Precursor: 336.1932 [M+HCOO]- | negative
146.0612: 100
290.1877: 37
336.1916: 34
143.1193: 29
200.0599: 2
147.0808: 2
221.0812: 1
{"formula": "C16H25N3O2", "precursor_ion": "C17H26N3O4-", "fragments": "290.1877 C16H24N3O2-, 146.0612 C9H8NO-, 143.1193 C7H15N2O-", "smiles": "CCC(CC)CNC(=O)NCCc1cccc(C(N)=O)c1", "name": "3-(2-{[(2-ethylbutyl)carbamoyl]amino}ethyl)benzamide", "instrument": "Bruker timsTOF Pro 2", "collision_energy": "20/40/60 eV combined", "ccs": "180.6"}
